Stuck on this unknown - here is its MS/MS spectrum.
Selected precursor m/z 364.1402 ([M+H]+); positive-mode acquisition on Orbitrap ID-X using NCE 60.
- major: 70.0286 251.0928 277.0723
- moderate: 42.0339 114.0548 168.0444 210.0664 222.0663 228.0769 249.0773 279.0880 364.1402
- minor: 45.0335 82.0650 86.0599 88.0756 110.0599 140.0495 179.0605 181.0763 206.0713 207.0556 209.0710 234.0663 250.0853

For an [M+H]+ ion, the uncharged species has mass 364.1402 - 1.0073 = 363.1329 Da.
Candidates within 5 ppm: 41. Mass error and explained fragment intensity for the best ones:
C19H17N5O3 -0.6 ppm, 100%
C10H19FN9O3P -0.9 ppm, 99%
C13H18N9O2P +2.2 ppm, 100%
Fragment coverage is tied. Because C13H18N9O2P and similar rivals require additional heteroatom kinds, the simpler C19H17N5O3 is chosen (-0.6 ppm; RDBE 14).
Going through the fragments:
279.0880 C15H11N4O2+, loss of C4H7NO
277.0723 C15H9N4O2+, loss of morpholine (C4H9NO)
251.0928 C14H11N4O+, loss of C5H7NO2
210.0664 C12H8N3O+, loss of C7H10N2O2
70.0286 C3H4NO+, loss of C16H14N4O2
Name: Serabelisib; Formula: C19H17N5O3; SMILES: Nc1nc2cc(-c3ccc4ncc(C(=O)N5CCOCC5)n4c3)ccc2o1
